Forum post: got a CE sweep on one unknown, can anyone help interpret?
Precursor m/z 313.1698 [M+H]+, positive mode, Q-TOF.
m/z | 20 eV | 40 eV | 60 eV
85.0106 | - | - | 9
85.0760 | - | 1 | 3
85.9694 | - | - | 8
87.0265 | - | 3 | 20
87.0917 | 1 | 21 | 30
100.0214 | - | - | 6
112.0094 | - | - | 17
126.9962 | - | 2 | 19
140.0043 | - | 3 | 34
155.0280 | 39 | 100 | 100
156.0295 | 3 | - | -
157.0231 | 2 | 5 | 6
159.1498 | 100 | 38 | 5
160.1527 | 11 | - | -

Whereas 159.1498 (C8H19N2O+) is the most intense fragment under gentle conditions, 155.0280 (C6H7N2OS+) prevails under harsh ones.
Question: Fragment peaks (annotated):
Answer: 159.1498 C8H19N2O+; 155.0280 C6H7N2OS+; 140.0043 C5H4N2OS+; 126.9962 C4H3N2OS+; 112.0094 C4H4N2S+; 87.0917 C4H11N2+
Question: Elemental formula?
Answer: C14H24N4O2S
Question: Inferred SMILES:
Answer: c1(NC(=O)N2CCN(C(CC)CO)CC2)ncc(CC)s1
Question: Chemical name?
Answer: N-(5-ethyl-1,3-thiazol-2-yl)-4-(1-hydroxybutan-2-yl)piperazine-1-carboxamide
